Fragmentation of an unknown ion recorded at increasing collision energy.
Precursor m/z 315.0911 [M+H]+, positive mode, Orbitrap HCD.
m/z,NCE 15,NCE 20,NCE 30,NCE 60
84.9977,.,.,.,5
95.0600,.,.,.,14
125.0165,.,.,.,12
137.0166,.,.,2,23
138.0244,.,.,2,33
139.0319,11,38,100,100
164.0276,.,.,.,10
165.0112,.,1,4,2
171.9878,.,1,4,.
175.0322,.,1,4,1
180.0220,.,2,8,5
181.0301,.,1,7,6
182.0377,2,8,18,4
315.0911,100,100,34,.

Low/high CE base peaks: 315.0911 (C15H15N4O2S+) / 139.0319 (C6H7N2S+).
Formula: C15H14N4O2S
Smiles: COc1cccc(C=NNC(=O)c2c(C)nc3sccn23)c1
